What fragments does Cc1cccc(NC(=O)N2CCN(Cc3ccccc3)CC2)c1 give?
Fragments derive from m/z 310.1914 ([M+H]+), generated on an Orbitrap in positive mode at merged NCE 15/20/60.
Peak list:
tall (over 30%): 91.054 [C7H7+],177.139 [C11H17N2+]
medium (5 to 30%): 85.076 [C4H9N2+]
short (up to 5%): 56.049 [C3H6N+]
